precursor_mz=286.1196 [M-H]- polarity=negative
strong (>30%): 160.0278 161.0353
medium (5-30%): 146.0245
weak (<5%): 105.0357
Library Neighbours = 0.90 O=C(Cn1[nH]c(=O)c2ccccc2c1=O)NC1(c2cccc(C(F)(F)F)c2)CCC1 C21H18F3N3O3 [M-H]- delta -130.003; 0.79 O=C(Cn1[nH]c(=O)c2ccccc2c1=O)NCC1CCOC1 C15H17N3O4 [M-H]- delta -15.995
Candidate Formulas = C15H17N3O3 (-0.4 ppm), C13H22NO4P (-6.2 ppm), C14H22ClNO3 (-6.8 ppm); 27 CHNOPSFCl formulas within 10 ppm
Formula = C15H17N3O3
Groups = amide, benzene ring
Smiles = O=C(Cn1[nH]c(=O)c2ccccc2c1=O)NCC1CCC1
Name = N-(cyclobutylmethyl)-2-(1,4-dioxo-1,2,3,4-tetrahydrophthalazin-2-yl)acetamide
Instrument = Bruker timsTOF Pro 2
Collision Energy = 40 eV
Ccs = 170.3
